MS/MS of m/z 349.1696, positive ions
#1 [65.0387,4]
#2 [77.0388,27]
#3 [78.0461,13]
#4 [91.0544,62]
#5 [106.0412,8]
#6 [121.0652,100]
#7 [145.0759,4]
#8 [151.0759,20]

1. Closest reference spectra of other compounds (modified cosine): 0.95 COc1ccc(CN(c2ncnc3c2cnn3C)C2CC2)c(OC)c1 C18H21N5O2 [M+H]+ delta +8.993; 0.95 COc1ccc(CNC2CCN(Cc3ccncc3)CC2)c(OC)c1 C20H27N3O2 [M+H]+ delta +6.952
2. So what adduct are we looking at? [M+H]+
3. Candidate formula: C17H24N4O2S
4. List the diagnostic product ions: 121.0652 = methoxybenzyl; 91.0544 = benzyl/tropylium; 77.0388 = phenyl
5. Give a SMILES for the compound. COc1ccc(CN2CCCN(c3nc(C)ns3)CC2)c(OC)c1
6. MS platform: Bruker timsTOF Pro 2
7. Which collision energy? 60 eV
8. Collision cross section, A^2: 175.9
